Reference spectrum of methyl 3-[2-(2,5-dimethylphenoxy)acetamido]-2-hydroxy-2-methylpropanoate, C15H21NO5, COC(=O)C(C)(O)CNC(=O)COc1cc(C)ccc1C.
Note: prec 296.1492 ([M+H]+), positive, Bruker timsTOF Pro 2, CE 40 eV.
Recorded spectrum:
77.039 7
79.055 9
84.045 4
86.061 26
91.055 4
103.054 6
105.070 100
107.086 9
122.072 2
135.081 75
157.074 2
Ion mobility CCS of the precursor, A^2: 169.1
